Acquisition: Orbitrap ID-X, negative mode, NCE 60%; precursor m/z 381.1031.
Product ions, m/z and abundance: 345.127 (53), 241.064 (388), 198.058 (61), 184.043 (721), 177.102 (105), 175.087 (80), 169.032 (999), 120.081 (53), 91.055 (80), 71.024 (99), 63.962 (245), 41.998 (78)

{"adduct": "[M+Cl]-", "precursor_ion": "C18H22ClN2O3S-", "diagnostic_ions": "41.998 = cyanate", "formula": "C18H22N2O3S", "rdbe": "9", "smiles": "Cc1ccc(C)c(S(=O)(=O)NCC(=O)NCCc2ccccc2)c1"}
